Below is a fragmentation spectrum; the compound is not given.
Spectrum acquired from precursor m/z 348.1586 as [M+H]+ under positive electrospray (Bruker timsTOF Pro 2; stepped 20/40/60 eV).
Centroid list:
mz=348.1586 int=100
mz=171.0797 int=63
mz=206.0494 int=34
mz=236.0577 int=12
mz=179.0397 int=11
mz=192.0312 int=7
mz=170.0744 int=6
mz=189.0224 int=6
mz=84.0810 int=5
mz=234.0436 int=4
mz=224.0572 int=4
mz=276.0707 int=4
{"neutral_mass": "347.1513", "precursor_ion": "C17H23ClN5O+", "fragments": "236.0577 C11H11ClN3O+, 234.0436 C11H9ClN3O+, 206.0494 C10H9ClN3+, 189.0224 C10H6ClN2+, 84.0810 C5H10N+", "formula": "C17H22ClN5O", "rdbe": "9", "groups": "amide, secondary amine, pyridine, pyrrolidine, pyrazole, aryl chloride", "smiles": "c1(C)cc(C)nn1-c1ccc(Cl)c(C(=O)N2CCC(CNC)C2)n1", "name": "({1-[3-chloro-6-(3,5-dimethyl-1H-pyrazol-1-yl)pyridine-2-carbonyl]pyrrolidin-3-yl}methyl)(methyl)amine"}
